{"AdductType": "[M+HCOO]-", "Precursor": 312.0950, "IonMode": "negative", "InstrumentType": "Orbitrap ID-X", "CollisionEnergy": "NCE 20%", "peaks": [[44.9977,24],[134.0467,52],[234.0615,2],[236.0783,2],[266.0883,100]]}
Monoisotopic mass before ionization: 267.0968
Possible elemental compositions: C10H13N5O4 (+0.2 ppm), C7H14FN5O5 (-4.1 ppm), C12H20Cl2FN (+4.2 ppm); 7 CHNOPSFCl formulas within 5 ppm
Anyone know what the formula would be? C10H13N5O4
